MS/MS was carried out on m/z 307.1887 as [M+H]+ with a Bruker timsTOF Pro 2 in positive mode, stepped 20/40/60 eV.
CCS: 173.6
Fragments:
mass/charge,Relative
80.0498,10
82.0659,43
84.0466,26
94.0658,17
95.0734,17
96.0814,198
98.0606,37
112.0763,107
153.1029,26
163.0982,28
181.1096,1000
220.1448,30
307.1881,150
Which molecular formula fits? C14H22N6O2. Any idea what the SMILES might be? CC(C)(C)c1nc(CN2CCC(O)(Cn3ccnn3)C2)no1.
